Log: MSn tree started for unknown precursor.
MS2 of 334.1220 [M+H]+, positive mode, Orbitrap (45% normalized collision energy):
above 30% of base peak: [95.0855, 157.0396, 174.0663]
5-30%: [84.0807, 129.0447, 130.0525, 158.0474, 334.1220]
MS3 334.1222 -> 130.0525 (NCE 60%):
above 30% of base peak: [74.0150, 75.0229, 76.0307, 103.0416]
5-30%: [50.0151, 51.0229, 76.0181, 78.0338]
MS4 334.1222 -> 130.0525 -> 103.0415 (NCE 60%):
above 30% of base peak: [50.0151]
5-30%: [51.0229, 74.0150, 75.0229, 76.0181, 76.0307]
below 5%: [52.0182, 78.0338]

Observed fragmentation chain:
C16H20N3O3S+ -(C8H14NO3S)-> C8H6N2+ -(CHN)-> C7H5N+
- Give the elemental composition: C16H19N3O3S
- Output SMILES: CC1(C)CC(NC(=O)c2ccnc3ccncc23)CCS1(=O)=O
